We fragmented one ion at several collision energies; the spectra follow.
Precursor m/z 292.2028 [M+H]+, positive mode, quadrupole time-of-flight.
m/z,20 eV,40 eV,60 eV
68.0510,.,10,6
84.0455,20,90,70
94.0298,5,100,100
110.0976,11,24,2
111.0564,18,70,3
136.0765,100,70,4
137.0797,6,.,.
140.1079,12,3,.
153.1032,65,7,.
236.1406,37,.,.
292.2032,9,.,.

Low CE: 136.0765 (C8H10NO+) most intense. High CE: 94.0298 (C5H4NO+) most intense.
Q: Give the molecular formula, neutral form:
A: C16H25N3O2
Q: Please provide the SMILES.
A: CC(C)n1cccc1C(=O)NC1CC(=O)N(C(C)(C)C)C1
